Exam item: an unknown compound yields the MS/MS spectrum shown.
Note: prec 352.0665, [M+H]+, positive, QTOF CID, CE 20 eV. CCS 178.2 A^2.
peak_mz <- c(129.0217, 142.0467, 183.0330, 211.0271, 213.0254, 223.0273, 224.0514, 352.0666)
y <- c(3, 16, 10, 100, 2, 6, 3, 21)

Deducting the [M+H]+ adduct from the precursor gives 352.0665 - 1.0073 = 351.0592 Da.
Mass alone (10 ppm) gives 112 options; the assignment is C16H12ClF2N3O2, error +1.7 ppm, RDBE 11.
Key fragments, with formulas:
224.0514 C11H8F2NO2+, loss of C5H5ClN2
223.0273 C10H8ClN2O2+, loss of C6H5F2N
211.0271 C9H8ClN2O2+, loss of C7H5F2N
142.0467 C7H6F2N+, loss of C9H7ClN2O2
129.0217 C5H6ClN2+, loss of C11H7F2NO2
Fragments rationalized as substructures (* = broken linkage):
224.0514 *C(=O)C1CC(=O)N(c2ccc(F)cc2F)C1
223.0273 *CC(CC(*)=O)C(=O)Nc1ccc(Cl)cn1
211.0271 *C(=O)CC(*)C(=O)Nc1ccc(Cl)cn1
142.0467 *CN(*)c1ccc(F)cc1F
This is N-(5-chloropyridin-2-yl)-1-(2,4-difluorophenyl)-5-oxopyrrolidine-3-carboxamide (C16H12ClF2N3O2): O=C(Nc1ccc(Cl)cn1)C1CC(=O)N(c2ccc(F)cc2F)C1
